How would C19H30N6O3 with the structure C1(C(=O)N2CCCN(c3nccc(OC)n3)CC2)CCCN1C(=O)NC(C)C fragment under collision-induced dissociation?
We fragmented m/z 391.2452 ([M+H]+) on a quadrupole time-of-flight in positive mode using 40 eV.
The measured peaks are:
Tall, over 30%: 70.0652 [C4H8N+], 209.1403 [C10H17N4O+] | Medium, 5 to 30%: 152.0823 [C7H10N3O+], 155.1182 [C8H15N2O+], 166.0983 [C8H12N3O+], 219.1245 [C11H15N4O+], 237.1349 [C11H17N4O2+], 306.1925 [C15H24N5O2+]
CCS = 190.2
